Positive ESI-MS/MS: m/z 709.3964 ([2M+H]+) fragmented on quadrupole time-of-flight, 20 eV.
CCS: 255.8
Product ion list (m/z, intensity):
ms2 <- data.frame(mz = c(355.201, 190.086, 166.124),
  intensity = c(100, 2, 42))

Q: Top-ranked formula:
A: C21H26N2O3
Q: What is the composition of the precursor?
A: C42H53N4O6+
Q: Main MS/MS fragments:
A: 355.201 C21H27N2O3+, 166.124 C10H16NO+
Q: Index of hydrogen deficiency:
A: 10
Q: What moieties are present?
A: amide; benzene ring; piperidine; furan
Q: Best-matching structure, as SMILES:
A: C1C(C)CCN(C(=O)C(C)NC(=O)c2cccc(C)c2)C1c1ccco1
